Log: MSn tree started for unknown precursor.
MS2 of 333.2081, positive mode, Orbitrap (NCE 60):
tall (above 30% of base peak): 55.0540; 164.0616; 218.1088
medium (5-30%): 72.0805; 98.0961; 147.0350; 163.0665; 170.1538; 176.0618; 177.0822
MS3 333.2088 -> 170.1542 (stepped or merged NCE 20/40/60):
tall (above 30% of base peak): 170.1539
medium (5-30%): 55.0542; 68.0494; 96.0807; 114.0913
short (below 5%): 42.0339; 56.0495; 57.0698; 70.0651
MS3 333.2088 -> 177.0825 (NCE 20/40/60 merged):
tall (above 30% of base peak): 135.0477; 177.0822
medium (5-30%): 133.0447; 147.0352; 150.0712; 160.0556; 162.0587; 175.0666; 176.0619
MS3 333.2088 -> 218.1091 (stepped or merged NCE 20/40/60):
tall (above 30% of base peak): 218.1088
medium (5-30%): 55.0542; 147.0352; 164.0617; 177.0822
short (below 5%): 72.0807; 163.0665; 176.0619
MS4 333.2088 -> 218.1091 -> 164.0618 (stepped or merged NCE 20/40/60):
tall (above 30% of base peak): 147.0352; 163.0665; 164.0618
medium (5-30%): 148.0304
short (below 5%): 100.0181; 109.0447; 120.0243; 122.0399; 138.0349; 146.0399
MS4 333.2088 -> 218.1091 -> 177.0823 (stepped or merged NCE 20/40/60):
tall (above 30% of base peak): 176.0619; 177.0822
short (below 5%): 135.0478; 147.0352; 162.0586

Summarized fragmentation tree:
C18H26FN4O+ -(C8H6FN3)-> C10H20NO+
C18H26FN4O+ -(C6H13NO)-> C12H13FN3+ -(C4H6)-> C8H7FN3+
C18H26FN4O+ -(C6H13NO)-> C12H13FN3+ -(C2H3N)-> C10H10FN2+
1. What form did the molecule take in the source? [M+H]+
2. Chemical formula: C18H25FN4O
3. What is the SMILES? CC1CN(C(C)(C)CNc2ncnc3ccc(F)cc23)CC(C)O1
